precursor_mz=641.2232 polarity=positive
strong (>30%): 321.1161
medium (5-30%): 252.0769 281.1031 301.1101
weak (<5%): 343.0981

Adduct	[2M+H]+
Formula	C15H14F2N4O2
Smiles	n1[nH]cc(C(=O)NCC(C)C#N)c1-c1cccc(OC(F)F)c1
Instrument	Bruker timsTOF Pro 2
Collision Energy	20 eV
Ccs	239.5
